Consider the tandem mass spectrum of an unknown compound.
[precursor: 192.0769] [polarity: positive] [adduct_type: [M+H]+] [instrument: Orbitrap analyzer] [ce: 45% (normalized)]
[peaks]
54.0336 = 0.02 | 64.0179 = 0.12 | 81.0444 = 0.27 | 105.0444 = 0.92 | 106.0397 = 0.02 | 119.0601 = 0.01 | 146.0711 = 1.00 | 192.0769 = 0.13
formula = C9H9N3O2
smiles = Cc1cc(C(=O)O)n2nc(C)cc2n1
